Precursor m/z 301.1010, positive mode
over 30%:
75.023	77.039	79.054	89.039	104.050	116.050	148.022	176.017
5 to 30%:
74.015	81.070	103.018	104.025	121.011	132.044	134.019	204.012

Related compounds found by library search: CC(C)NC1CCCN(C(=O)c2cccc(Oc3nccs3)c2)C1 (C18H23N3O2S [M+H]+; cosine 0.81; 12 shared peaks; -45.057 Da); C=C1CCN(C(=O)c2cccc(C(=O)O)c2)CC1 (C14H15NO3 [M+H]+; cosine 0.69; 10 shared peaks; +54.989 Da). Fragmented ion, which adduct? [M+H]+. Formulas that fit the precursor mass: C12H19ClF2O4 (-0.9 ppm), C7H18FN6O2PS (+1.2 ppm), C16H16N2O2S (+1.6 ppm), C11H17ClN6S (+4.4 ppm); 49 CHNOPSFCl formulas within 10 ppm. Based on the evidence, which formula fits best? C16H16N2O2S. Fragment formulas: 176.017 C9H6NOS+, 148.022 C8H6NS+, 89.039 C7H5+, 79.054 C6H7+, 75.023 C6H3+. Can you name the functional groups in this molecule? amide, benzene ring, piperidine, pyrrolidine, thiazole. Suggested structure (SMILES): O=C(c1cccc(Oc2nccs2)c1)N1CC2CCC1C2. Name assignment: 2-[3-(1,3-thiazol-2-yloxy)benzoyl]-2-azabicyclo[2.2.1]heptane. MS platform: Bruker timsTOF Pro 2. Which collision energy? 60 eV. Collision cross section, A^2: 168.9.
